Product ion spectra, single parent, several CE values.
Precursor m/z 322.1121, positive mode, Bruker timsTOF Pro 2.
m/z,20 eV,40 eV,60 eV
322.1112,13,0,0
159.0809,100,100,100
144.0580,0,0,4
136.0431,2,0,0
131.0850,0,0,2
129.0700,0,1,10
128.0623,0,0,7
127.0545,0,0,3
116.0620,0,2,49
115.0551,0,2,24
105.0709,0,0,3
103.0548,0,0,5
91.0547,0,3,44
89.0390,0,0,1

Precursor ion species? [M+H]+. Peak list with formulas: 159.0809 C11H11O+, 129.0700 C10H9+, 116.0620 C9H8+, 115.0551 C9H7+. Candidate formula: C16H19NO4S. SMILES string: Cc1cc(C)c2c(CC(=O)NC3CCS(=O)(=O)C3)coc2c1.
